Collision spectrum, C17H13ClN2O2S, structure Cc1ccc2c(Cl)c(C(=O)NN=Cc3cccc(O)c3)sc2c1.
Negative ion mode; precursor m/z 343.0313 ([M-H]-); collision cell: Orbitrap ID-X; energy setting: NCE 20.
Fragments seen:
m/z 161.0345 | 100.0 C8H5N2O2-; 118.0290 | 47.2 C7H4NO-; 343.0297 | 46.0 C17H12ClN2O2S-; 180.9872 | 40.0; 133.0286 | 6.7; 307.0529 | 3.7 C17H11N2O2S-.
